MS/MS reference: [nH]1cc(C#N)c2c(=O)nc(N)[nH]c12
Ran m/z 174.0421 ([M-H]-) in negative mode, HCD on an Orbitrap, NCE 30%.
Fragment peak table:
129.020 ... 20
131.035 ... 20
157.015 ... 100
174.041 ... 37
